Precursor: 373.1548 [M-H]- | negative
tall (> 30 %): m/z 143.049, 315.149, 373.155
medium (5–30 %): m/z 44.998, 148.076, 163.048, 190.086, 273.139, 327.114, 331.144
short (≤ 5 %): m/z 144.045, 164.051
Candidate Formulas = C23H22N2O3 (-2.6 ppm), C16H27N2O6P (+3.8 ppm), C21H21F3N2O (+4.0 ppm), C16H22N8OS (-4.4 ppm); 43 CHNOPSFCl formulas within 5 ppm
Formula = C23H22N2O3
Fragments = 331.144 C21H19N2O2-, 327.114 C21H15N2O2-, 315.149 C21H19N2O-, 273.139 C19H17N2-, 190.086 C11H12NO2-, 148.076 C9H10NO-, 144.045 C9H6NO-, 143.049 C10H7O-
Neutral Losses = C2H2O (ketene) to 331.144
Rdbe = 14
Smiles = CC(=O)N1CCCc2ccc(NC(=O)COc3ccc4ccccc4c3)cc21
Instrument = Orbitrap ID-X
Collision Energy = NCE 20/30/60 merged
